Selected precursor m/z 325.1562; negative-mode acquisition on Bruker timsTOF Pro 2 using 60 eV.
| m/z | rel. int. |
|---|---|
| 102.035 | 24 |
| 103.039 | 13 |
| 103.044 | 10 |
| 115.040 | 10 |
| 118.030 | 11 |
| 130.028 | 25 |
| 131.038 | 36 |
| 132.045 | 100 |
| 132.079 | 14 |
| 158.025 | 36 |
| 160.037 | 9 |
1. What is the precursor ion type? [M-H]-
2. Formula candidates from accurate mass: C19H22N2O3 (+1.3 ppm), C14H23ClN6O (+4.0 ppm), C18H27ClO3 (-4.3 ppm), C14H22F4N2O2 (+5.3 ppm), C9H20F6N6 (-5.8 ppm); 39 CHNOPSFCl formulas within 10 ppm
3. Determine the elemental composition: C19H22N2O3
4. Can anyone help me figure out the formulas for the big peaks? 158.025 C9H4NO2-; 132.045 C8H6NO-; 131.038 C8H5NO-; 130.028 C8H4NO-; 103.044 C7H5N-
5. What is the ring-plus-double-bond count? 10
6. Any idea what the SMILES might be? CC1CC2CCCCC2N1C(=O)c1ccc(-c2ccco2)[nH]c1=O
